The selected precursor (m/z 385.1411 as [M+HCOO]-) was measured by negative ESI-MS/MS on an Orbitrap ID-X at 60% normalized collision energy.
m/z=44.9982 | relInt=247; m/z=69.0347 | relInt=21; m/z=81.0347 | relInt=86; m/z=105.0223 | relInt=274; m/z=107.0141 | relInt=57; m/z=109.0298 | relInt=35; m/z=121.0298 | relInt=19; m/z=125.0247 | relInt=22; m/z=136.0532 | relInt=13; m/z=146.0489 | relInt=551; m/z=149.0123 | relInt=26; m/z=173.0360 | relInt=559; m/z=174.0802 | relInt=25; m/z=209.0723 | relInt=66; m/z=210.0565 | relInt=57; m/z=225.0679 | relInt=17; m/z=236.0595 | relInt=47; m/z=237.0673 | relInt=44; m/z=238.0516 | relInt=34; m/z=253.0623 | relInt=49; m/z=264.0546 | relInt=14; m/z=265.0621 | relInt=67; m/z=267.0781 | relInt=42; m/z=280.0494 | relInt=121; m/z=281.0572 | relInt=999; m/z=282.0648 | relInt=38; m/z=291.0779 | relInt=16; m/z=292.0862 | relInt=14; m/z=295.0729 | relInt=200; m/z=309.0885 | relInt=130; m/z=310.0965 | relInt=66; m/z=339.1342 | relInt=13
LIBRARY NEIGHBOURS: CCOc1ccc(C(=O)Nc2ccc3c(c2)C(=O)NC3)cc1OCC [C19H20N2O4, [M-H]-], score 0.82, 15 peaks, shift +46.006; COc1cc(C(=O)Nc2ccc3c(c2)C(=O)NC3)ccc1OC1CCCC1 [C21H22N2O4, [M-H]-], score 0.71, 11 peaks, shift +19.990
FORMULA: C19H20N2O4
FRAGMENTS: 310.0965 C17H14N2O4-; 309.0885 C17H13N2O4-; 295.0729 C16H11N2O4-; 281.0572 C15H9N2O4-; 280.0494 C15H8N2O4-; 265.0621 C15H9N2O3-; 173.0360 C9H5N2O2-; 146.0489 C8H6N2O-
SMILES: O=C(Nc1ccc2c(c1)CC(=O)N2)c1ccc(OCC)c(OCC)c1
